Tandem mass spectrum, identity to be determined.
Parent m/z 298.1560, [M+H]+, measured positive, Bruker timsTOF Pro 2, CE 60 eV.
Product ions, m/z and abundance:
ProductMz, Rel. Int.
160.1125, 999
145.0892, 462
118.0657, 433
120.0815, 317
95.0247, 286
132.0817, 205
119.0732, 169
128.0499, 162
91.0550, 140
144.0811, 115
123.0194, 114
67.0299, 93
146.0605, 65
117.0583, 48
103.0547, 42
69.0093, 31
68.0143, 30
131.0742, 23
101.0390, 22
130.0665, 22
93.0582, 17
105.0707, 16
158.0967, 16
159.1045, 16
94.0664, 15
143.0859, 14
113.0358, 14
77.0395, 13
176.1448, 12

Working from [M+H]+: M = 298.1560 - 1.0073 = 297.1487 Da.
The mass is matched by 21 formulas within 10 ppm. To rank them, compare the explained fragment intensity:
C17H19N3O2 +3.4 ppm, 98%
C14H20FN3O3 -0.5 ppm, 96%
C10H16FN9O +8.5 ppm, 96%
C14H23N3O2S -8.0 ppm, 94%
C12H20ClN7 +6.2 ppm, 90%
Since C17H19N3O2 explains more fragment intensity than any rival, it was chosen (+3.4 ppm, RDBE 10).
Major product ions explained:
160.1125 C11H14N+, loss of C6H6N2O2
145.0892 C10H11N+, loss of C7H9N2O2
144.0811 C10H10N+, loss of C7H10N2O2
128.0499 C9H6N+, loss of C8H14N2O2
120.0815 C8H10N+, loss of C9H10N2O2
119.0732 C8H9N+, loss of C9H11N2O2
118.0657 C8H8N+, loss of C9H12N2O2
95.0247 C4H3N2O+, loss of C13H17NO
91.0550 C7H7+, loss of C10H13N3O2; benzyl/tropylium
Here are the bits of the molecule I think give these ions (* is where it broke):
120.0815 *c1ccc2c(c1)CCN2*
119.0732 *c1ccc2c(c1)CCN2*
118.0657 *c1ccc2c(c1)CCN2*
95.0247 *c1ccc(=O)[nH]n1
Note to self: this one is C(C)(C)(C)c1ccc2c(c1)CCN2C(=O)c1ccc(=O)[nH]n1, C17H19N3O2.
